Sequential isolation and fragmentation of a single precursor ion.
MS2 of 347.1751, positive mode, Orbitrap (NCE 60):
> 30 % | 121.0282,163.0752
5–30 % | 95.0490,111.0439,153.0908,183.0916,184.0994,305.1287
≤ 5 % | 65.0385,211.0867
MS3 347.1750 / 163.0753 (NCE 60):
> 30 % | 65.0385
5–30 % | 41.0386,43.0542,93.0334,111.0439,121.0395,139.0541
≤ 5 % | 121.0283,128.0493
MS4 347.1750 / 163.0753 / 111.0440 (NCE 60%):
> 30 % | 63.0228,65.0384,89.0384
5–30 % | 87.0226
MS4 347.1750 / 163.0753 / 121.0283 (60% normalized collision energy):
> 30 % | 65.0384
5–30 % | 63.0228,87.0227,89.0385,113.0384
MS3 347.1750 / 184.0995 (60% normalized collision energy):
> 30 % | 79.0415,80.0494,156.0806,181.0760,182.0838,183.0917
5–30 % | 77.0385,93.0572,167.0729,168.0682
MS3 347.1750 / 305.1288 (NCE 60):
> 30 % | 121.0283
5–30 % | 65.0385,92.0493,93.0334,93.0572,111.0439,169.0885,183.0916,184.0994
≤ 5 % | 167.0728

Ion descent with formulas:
C22H23N2O2+, minus C12H12N2 gives C10H11O2+, minus C4H4 gives C6H7O2+
C22H23N2O2+, minus C12H12N2 gives C10H11O2+, minus C3H6 gives C7H5O2+
C22H23N2O2+, minus C10H11O2 gives C12H12N2+
C22H23N2O2+, minus C3H6 gives C19H17N2O2+
- Precursor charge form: [M+H]+
- Which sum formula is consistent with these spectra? C22H22N2O2
- SMILES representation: CCCOc1cccc(C(=O)Nc2ccc(Cc3ccncc3)cc2)c1
